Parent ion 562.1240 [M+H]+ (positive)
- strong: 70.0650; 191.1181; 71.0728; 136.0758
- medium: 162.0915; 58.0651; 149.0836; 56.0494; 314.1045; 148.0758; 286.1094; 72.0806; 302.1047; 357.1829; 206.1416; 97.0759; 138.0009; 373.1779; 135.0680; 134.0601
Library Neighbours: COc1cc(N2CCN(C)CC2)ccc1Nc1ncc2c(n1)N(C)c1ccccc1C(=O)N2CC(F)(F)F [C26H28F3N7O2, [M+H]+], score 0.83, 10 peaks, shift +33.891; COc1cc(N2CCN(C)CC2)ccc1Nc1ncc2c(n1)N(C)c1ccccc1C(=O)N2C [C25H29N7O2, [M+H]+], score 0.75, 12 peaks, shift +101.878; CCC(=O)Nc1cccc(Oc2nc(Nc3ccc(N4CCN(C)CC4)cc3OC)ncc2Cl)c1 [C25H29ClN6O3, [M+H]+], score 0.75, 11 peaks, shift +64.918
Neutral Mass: 561.1158
Formula: C23H28BrN7O3S
Precursor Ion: C23H29BrN7O3S+
Fragments: 191.1181 C11H15N2O+, 162.0915 C10H12NO+, 136.0758 C8H10NO+, 71.0728 C4H9N+, 70.0650 C4H8N+
Smiles: CNS(=O)(=O)c1ccccc1Nc1nc(Nc2ccc(N3CCN(C)CC3)cc2OC)ncc1Br
Name: ALK inhibitor 1
Instrument: Orbitrap ID-X
Collision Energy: NCE 60%
